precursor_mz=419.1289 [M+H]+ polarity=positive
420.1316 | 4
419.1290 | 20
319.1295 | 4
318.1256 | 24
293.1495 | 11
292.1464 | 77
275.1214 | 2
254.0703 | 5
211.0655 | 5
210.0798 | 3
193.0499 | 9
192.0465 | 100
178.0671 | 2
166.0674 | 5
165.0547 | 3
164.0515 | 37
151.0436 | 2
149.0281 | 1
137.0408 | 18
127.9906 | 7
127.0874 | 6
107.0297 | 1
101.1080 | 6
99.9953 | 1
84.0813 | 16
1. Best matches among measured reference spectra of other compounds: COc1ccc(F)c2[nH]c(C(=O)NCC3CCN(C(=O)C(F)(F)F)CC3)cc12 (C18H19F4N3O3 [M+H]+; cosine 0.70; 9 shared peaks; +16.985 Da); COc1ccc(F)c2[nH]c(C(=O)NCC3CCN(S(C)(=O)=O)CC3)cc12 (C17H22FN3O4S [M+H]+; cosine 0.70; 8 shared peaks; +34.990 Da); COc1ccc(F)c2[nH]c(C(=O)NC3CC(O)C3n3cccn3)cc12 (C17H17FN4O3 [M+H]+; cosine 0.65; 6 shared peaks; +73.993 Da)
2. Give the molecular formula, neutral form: C20H20ClFN4O3
3. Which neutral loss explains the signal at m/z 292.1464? C5H2ClNO
4. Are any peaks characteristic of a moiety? 84.0813 = tetrahydropyridinium (piperidine type)
5. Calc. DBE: 12
6. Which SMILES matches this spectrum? C1CC(NC(=O)c2cc3c(OC)ccc(F)c3[nH]2)CCN1C(=O)c1cc(Cl)c[nH]1
7. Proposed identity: N-[1-(4-chloro-1H-pyrrole-2-carbonyl)piperidin-4-yl]-7-fluoro-4-methoxy-1H-indole-2-carboxamide
8. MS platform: Bruker timsTOF Pro 2
9. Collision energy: 20/40/60 eV combined
10. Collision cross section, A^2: 201.7
